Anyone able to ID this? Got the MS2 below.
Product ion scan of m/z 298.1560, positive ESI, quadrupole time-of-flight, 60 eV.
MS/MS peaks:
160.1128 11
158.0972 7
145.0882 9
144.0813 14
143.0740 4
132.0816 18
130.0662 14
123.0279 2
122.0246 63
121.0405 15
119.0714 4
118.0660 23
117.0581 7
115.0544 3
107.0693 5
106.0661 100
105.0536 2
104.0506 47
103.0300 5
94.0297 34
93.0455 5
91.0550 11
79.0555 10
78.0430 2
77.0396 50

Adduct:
[M+H]+
Monoisotopic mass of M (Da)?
297.1477
Ion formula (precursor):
C17H20N3O2+
Fragment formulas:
122.0246 C6H4NO2+; 106.0661 C7H8N+; 77.0396 C6H5+
Give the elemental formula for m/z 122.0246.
C6H4NO2+
What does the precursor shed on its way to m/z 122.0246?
C11H16N2
Key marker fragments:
77.0396 = phenyl
Chemical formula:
C17H19N3O2
What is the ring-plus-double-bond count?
10
Which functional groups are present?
amide, phenol, aniline nitrogen, benzene ring, pyridine, piperidine
Give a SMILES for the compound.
c1ccnc(O)c1C(=O)NC1CCN(c2ccccc2)CC1
